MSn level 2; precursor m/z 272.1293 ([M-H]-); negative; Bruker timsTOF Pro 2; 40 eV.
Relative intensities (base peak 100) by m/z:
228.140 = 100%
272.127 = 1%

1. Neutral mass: 273.1365
2. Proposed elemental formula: C16H19NO3
3. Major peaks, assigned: 228.140 C15H18NO-
4. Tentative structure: O=C(O)c1cccc(C(=O)N2CCCC3CCCC32)c1
